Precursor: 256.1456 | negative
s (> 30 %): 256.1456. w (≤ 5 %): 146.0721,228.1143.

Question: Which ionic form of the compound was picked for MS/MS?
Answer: [M-H]-
Question: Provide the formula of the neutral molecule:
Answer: C15H19N3O
Question: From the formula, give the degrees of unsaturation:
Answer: 8
Question: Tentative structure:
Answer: Cc1cccn2c(NC(=O)C(C)C3CCC3)cnc12
Question: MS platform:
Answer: Orbitrap ID-X
Question: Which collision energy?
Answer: 20% (normalized)
